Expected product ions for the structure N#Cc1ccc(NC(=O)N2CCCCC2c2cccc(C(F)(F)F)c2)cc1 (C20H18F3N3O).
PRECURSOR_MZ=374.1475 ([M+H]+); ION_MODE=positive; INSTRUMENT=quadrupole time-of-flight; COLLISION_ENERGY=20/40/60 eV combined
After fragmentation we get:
119.0613,6
145.1024,17
159.0428,26
165.0520,9
185.0585,8
190.1039,6
230.1160,16
236.0885,15
256.0959,11
314.1302,23
334.1363,14
374.1480,100
